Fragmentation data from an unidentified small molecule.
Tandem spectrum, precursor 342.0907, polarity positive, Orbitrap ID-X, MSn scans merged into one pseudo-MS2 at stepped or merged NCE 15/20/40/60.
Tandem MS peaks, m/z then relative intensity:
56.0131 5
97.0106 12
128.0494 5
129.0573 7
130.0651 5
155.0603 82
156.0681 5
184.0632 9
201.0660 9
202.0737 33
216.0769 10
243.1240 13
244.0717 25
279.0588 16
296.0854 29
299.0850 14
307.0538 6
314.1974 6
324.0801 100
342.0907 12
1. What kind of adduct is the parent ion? [M+H]+
2. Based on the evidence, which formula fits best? C17H15N3O3S
3. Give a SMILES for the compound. O=C(Cc1cccs1)NCc1cccc(-n2ccc(C(=O)O)n2)c1
